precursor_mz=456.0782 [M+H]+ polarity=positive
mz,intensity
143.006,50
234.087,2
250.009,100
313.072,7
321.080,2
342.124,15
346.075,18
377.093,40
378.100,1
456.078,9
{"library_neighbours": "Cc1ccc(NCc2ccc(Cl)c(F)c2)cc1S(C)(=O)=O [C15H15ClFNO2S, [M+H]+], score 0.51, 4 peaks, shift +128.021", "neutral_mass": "455.0718", "candidate_formulas": "C29H14NO3P (-0.5 ppm), C19H19ClFN3O5S (-1.9 ppm), C17H12F3N5O7 (+4.5 ppm); 178 CHNOPSFCl formulas within 5 ppm", "formula": "C19H19ClFN3O5S", "rdbe": "11", "name": "N-(2-chloro-6-fluorobenzyl)-N-{[3-(2,5-dimethoxyphenyl)-1,2,4-oxadiazol-5-yl]methyl}methanesulfonamide", "smiles": "COc1ccc(OC)c(-c2noc(CN(Cc3c(F)cccc3Cl)S(C)(=O)=O)n2)c1", "instrument": "Orbitrap ID-X", "collision_energy": "NCE 15%"}
